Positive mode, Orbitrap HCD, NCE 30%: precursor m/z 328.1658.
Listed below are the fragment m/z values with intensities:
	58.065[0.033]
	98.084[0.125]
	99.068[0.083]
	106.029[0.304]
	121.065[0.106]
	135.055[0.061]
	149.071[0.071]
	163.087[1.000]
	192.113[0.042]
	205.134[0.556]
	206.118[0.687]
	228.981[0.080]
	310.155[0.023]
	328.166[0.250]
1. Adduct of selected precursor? [M+H]+
2. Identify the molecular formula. C18H21N3O3
3. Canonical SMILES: c1(C(=O)NCCCNC(=O)COc2ccc(C)cc2)cccnc1
